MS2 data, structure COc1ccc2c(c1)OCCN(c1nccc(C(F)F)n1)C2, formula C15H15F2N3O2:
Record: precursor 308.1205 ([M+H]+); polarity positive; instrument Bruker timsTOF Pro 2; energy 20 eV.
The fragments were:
308.121 258 C15H16F2N3O2+
172.069 999 C7H8F2N3+
163.076 59 C10H11O2+
146.053 42 C5H6F2N3+
137.060 24 C8H9O2+
Collision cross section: 167.4
